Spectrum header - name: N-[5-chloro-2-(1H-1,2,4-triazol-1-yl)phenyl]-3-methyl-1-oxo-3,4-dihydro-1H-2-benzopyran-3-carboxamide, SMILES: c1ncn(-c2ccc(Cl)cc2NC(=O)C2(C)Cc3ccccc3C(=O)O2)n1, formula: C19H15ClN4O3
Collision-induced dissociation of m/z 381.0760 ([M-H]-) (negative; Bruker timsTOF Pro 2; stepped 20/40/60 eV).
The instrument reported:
68.026, 11;
130.041, 6;
166.018, 88;
178.018, 7;
191.997, 37;
193.029, 33;
232.029, 11;
254.050, 6;
267.069, 13;
310.076, 22;
337.087, 98;
381.076, 100
CCS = 183.7
